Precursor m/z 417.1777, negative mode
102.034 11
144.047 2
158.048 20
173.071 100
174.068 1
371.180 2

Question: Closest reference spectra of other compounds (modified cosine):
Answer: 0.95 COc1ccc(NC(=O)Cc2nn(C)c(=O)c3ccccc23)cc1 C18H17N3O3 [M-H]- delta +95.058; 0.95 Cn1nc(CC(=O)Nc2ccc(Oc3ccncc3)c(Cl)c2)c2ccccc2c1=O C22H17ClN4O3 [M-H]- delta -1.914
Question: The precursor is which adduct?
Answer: [M+HCOO]-
Question: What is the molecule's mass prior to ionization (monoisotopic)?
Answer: 372.1798
Question: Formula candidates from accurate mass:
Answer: C17H32ClF2O2P (-0.4 ppm), C19H24N4O4 (-0.7 ppm), C22H23F3N2 (-4.9 ppm), C15H30ClFN2O5 (-8.7 ppm); 71 CHNOPSFCl formulas within 10 ppm
Question: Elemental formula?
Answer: C19H24N4O4
Question: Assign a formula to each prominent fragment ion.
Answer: 173.071 C10H9N2O-; 158.048 C9H6N2O-
Question: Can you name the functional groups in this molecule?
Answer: amide; carbamate; benzene ring; piperidine
Question: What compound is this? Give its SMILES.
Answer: CCOC(=O)N1CCC(NC(=O)Cc2nn(C)c(=O)c3ccccc23)CC1
Question: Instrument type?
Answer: Bruker timsTOF Pro 2
Question: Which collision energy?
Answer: 40 eV
Question: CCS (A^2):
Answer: 205.7
